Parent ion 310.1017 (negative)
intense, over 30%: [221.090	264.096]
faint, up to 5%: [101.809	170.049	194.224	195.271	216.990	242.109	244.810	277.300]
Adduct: [M+HCOO]-
Neutral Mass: 265.1038
Formula: C10H14F3N3O2
Precursor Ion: C11H15F3N3O4-
Fragments: 264.096 C10H13F3N3O2-; 221.090 C9H12F3N2O-
Neutral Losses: CH2O2 (formic acid from the adduct) to 264.096
Smiles: C1(NC(N)=O)(C(=O)NC2CC(C(F)(F)F)C2)CC1
Name: 1-(carbamoylamino)-N-[3-(trifluoromethyl)cyclobutyl]cyclopropane-1-carboxamide
Instrument: Bruker timsTOF Pro 2
Collision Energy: 20 eV
Ccs: 240.3
